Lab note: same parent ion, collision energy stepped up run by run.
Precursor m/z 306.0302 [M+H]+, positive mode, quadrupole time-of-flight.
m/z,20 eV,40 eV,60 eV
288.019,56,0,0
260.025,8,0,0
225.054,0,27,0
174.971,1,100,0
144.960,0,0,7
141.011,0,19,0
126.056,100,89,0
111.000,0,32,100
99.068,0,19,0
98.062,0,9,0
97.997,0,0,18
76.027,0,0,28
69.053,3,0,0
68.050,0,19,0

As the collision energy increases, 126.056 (C6H8NO2+) gives way to 111.000 (C6H4Cl+) as the dominant ion.
Exercise: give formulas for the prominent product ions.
288.019 C12H12Cl2NO3+; 225.054 C11H12ClNO2+; 174.971 C7H5Cl2O+; 141.011 C7H6ClO+; 126.056 C6H8NO2+; 111.000 C6H4Cl+; 99.068 C5H9NO+; 68.050 C4H6N+
Provide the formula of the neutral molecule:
C12H13Cl2NO4
Canonical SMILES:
CC(CNC(=O)COc1ccc(Cl)cc1Cl)C(=O)O
